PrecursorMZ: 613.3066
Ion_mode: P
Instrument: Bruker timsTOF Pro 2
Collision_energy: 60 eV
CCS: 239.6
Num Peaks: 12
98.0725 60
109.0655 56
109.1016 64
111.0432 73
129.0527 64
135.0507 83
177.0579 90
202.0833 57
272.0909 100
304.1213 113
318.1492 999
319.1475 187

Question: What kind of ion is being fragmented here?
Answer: [2M+Na]+
Question: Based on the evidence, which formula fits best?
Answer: C16H22FNO3
Question: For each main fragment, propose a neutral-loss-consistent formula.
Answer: 111.0432 C6H7O2+, 109.1016 C8H13+, 98.0725 C6H10O+
Question: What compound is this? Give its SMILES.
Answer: CC(C)(CNC(=O)c1cccc(F)c1)C1(O)CCOCC1
Question: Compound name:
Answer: 3-fluoro-N-[2-(4-hydroxyoxan-4-yl)-2-methylpropyl]benzamide
